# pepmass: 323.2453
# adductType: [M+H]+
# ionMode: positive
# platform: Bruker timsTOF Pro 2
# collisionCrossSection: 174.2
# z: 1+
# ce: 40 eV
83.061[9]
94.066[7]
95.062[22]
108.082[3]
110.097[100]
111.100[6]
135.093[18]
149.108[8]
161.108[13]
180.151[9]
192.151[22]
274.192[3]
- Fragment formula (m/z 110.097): C7H12N+
- Neutral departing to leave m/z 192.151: C6H13NO2
- Neutral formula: C17H30N4O2
- double_bond_equivalents: 5
- Which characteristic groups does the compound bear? amide, alcohol, tertiary amine, piperidine, imidazole
- Predicted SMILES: CN(CC1CCCN(C)C1c1cncn1C)C(=O)CC(C)(C)O
